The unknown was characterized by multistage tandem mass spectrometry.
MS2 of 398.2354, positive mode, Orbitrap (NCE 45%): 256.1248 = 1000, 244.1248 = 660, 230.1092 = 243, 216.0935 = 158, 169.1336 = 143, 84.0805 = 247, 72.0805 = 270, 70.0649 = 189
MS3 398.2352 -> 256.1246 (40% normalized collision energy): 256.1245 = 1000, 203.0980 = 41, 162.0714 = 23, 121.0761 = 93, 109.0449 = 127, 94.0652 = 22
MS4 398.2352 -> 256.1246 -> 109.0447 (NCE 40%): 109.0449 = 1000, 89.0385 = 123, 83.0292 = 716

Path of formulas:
C22H29FN5O+ -(C7H14N2O)-> C15H15FN3+ -(C8H9N3)-> C7H6F+
- How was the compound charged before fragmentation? [M+H]+
- MolecularFormula: C22H28FN5O
- Inferred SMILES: O=C(CN1CCCN(c2ccnc(Cc3ccc(F)cc3)n2)CC1)N1CCCC1
